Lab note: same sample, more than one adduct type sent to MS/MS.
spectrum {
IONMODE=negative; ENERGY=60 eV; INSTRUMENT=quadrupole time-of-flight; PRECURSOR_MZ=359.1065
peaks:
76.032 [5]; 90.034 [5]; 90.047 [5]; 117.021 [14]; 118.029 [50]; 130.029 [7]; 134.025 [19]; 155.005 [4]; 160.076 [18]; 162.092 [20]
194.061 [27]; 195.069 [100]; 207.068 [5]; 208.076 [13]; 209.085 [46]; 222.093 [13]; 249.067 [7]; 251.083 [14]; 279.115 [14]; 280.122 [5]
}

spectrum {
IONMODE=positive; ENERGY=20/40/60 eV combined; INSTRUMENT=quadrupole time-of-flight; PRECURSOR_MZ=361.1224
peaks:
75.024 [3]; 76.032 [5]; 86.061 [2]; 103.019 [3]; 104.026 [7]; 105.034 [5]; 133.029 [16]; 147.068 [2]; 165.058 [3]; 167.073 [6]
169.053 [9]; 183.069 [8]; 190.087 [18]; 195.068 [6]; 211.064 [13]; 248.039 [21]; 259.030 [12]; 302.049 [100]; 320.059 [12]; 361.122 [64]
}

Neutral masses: 360.1138 from 359.1065 as [M-H]-, 360.1151 from 361.1224 as [M+H]+.
Formula: C18H20N2O4S
Fragments: from the [M+H]+ precursor, 302.049 C15H12NO4S+, 190.087 C11H12NO2+, 133.029 C8H5O2+, 104.026 C7H4O+, 76.032 C6H4+
Smiles: CCN(C)C(=O)c1cccc(C(=O)Nc2ccc(S(C)(=O)=O)cc2)c1
